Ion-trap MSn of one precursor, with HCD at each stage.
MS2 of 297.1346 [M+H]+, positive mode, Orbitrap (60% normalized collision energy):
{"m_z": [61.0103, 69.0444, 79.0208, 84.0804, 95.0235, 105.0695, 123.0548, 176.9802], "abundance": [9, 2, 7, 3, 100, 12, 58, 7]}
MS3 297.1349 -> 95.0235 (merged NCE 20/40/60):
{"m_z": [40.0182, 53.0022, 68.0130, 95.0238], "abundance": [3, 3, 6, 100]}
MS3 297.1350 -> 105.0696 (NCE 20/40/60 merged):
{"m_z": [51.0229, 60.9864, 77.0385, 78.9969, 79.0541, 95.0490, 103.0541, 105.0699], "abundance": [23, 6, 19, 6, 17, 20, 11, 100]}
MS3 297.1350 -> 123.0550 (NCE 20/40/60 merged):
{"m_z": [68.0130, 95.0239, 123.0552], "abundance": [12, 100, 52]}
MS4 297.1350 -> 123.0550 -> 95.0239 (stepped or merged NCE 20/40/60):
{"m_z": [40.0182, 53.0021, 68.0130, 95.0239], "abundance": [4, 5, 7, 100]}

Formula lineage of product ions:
C16H17N4O2+ -(C12H14N2O)-> C4H3N2O+
C16H17N4O2+ -(C10H10N2O)-> C6H7N2O+ -(C2H4)-> C4H3N2O+
formula	C16H16N4O2
smiles	CCn1cc(C(=O)Nc2cc(-c3ncco3)ccc2C)cn1
